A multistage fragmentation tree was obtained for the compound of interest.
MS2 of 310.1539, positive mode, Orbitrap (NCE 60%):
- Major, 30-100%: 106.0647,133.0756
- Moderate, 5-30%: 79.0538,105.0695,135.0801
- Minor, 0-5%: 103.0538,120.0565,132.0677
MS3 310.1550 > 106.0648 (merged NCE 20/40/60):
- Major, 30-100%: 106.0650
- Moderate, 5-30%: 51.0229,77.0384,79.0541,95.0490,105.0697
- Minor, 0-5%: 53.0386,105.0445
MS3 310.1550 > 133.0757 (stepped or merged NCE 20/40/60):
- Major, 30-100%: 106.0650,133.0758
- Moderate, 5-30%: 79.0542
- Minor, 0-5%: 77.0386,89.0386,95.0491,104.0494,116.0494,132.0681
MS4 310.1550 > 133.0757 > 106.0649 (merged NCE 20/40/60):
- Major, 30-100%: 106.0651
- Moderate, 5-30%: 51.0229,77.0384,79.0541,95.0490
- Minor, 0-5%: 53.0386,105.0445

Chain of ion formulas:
C18H20N3O2+ -(C11H12N2O2)-> C7H8N+
C18H20N3O2+ -(C10H11NO2)-> C8H9N2+ -(CHN)-> C7H8N+
State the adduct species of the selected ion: [M+H]+
What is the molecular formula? C18H19N3O2
Which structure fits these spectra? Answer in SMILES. COc1cccc(CCNC(=O)Nc2c[nH]c3ccccc23)c1
